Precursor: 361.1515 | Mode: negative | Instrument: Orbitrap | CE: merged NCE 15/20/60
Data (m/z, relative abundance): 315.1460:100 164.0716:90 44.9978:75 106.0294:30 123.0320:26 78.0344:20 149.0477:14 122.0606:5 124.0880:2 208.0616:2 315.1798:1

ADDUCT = [M+HCOO]-
NEUTRAL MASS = 316.1535
NEUTRAL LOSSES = CH2O2 (formic acid from the adduct) to 315.1460
FORMULA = C16H20N4O3
RDBE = 9
SMILES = CCc1nn(C)cc1NC(=O)Nc1ccc2c(c1)OC(C)(C)O2
NAME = 1-(2,2-dimethyl-1,3-dioxaindan-5-yl)-3-(3-ethyl-1-methyl-1H-pyrazol-4-yl)urea
